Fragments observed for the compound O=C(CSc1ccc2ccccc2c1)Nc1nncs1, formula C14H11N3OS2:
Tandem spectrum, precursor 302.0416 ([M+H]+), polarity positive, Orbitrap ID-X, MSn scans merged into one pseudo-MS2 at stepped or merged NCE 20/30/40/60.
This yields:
43.0291 214
44.9793 77
59.9901 182
62.0183 84
75.0010 54
102.0119 999
129.0697 37
173.0420 163
173.9790 24
302.0414 105
